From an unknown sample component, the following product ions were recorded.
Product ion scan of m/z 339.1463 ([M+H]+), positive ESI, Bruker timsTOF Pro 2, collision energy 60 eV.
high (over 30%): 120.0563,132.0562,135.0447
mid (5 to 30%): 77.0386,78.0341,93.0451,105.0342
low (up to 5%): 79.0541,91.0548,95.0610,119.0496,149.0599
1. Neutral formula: C18H18N4O3
2. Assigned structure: CN(Cc1nnc2ccccn12)C(=O)CCc1ccc2c(c1)OCO2
3. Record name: 3-(1,3-dioxaindan-5-yl)-N-methyl-N-({[1,2,4]triazolo[4,3-a]pyridin-3-yl}methyl)propanamide
